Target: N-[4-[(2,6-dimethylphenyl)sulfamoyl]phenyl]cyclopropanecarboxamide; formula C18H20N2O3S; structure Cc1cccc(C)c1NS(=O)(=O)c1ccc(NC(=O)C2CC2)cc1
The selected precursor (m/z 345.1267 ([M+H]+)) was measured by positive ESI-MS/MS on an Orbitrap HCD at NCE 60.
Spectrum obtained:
s over 30%: 121.088 [C8H11N+] 120.080 [C8H10N+]
m 5 to 30%: 261.033 106.065 [C7H8N+]
